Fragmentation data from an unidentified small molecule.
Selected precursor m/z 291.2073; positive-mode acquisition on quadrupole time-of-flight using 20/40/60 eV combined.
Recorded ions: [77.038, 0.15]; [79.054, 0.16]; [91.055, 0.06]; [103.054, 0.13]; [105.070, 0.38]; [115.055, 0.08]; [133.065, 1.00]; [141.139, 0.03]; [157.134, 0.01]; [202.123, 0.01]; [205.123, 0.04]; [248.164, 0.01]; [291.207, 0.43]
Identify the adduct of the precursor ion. [M+H]+. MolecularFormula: C17H26N2O2. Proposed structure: CCc1ccccc1C(=O)N1CCN(C(CC)CO)CC1.
